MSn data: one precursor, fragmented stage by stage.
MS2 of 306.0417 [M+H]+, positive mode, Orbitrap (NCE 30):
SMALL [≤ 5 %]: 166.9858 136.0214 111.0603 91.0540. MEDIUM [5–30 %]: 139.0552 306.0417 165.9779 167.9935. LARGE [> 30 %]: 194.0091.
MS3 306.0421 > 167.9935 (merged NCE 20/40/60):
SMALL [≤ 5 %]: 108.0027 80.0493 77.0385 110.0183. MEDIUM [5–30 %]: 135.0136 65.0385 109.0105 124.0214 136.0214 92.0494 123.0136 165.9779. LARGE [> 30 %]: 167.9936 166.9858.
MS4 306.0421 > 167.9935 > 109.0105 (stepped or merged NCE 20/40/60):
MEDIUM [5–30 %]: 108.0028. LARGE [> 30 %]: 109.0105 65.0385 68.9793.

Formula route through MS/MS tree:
C15H13FNOS2+ -(C8H7FO)-> C7H6NS2+ -(CHNS)-> C6H5S+
1. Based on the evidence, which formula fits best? C15H12FNOS2
2. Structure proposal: Fc1ccccc1OCCSc1nc2ccccc2s1
